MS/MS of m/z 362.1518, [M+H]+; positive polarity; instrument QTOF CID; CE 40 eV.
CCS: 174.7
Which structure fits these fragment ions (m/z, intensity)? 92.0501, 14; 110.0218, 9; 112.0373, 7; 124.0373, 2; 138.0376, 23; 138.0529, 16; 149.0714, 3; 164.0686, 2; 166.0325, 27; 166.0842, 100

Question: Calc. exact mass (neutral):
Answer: 361.1436
Question: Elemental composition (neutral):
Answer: C16H22F3N3OS
Question: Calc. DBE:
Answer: 6
Question: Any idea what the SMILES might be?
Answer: CSCc1cccnc1C(=O)N(C)C1CCN(CC(F)(F)F)CC1
Question: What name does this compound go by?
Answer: N-methyl-3-[(methylsulfanyl)methyl]-N-[1-(2,2,2-trifluoroethyl)piperidin-4-yl]pyridine-2-carboxamide
